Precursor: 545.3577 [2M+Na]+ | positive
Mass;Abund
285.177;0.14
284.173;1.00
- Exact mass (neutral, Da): 261.1841
- Formula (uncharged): C15H23N3O
- Assign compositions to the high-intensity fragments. 284.173 C15H23N3NaO+
- Instrument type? Bruker timsTOF Pro 2
- Energy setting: 40 eV
- Collision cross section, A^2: 241.1
